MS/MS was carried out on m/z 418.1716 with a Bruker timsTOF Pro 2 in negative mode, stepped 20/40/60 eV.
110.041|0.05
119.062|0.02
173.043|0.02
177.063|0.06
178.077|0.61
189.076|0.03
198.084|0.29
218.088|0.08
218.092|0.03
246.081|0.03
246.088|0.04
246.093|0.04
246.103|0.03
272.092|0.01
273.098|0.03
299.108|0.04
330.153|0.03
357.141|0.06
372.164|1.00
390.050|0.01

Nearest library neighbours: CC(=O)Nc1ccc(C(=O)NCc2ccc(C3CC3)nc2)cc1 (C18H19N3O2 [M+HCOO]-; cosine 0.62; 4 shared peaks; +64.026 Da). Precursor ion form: [M+HCOO]-. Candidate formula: C16H22F3N5O2. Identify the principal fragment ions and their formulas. 372.164 C16H21F3N5O2-, 273.098 C11H12F3N4O-. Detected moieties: amide; pyrazole; trifluoromethyl. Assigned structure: CC(=O)NC(C)(C)c1noc(C(C)c2c(C)nn(CC(F)(F)F)c2C)n1.
